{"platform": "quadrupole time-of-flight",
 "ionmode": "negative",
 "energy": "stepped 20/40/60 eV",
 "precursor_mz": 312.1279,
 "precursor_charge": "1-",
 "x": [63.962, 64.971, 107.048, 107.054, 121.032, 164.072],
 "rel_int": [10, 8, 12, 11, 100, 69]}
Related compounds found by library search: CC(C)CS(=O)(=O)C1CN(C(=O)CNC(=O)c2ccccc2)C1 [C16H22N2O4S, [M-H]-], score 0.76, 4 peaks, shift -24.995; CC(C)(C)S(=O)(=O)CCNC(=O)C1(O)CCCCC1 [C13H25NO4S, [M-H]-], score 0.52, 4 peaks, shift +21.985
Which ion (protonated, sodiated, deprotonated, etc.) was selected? [M-H]-
Which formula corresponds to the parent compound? C15H23NO4S
Annotated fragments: 164.072 C9H10NO2-, 121.032 C4H9O2S-, 107.054 C4H11OS-, 64.971 HO2S-, 63.962 O2S-
List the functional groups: amide, sulfone, benzene ring
What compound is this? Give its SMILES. Cc1ccc(OCC(=O)NCCS(=O)(=O)C(C)(C)C)cc1
